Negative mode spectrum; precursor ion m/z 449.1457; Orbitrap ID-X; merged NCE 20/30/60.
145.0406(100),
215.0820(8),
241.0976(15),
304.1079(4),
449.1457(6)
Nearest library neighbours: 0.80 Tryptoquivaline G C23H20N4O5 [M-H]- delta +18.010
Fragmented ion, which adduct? [M-H]-
Which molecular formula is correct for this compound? C23H22N4O6
Product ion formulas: 304.1079 C18H14N3O2-, 241.0976 C14H13N2O2-, 215.0820 C12H11N2O2-, 145.0406 C8H5N2O-
Which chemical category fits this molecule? Diazanaphthalenes / Benzodiazines
Canonical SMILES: c1ccc2c(c1)N1C(=O)C(C)(C)N(O)C1C2(O)CC(C(=O)O)n1cnc2ccccc2c1=O
